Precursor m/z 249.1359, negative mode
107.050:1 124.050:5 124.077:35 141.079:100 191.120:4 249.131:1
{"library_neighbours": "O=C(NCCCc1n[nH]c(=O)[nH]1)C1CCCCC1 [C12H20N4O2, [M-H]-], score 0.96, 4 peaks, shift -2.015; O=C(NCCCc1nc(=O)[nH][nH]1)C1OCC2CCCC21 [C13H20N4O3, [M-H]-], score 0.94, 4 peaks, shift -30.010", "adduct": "[M-H]-", "neutral_mass": "250.1430", "formula": "C12H18N4O2", "rdbe": "6", "groups": "amide", "smiles": "C(=O)(NCCCc1nc(=O)[nH][nH]1)C1CC2CC2C1", "instrument": "Bruker timsTOF Pro 2", "collision_energy": "40 eV", "ccs": "159.7"}
